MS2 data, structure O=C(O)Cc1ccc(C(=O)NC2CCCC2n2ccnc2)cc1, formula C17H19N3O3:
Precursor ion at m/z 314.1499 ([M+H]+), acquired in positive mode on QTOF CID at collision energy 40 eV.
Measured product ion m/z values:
peak_mz = 163.0395 135.0442 89.0391 84.0808 79.0548 77.0389 69.0450
norm. int. = 100 10 3 3 6 4 14
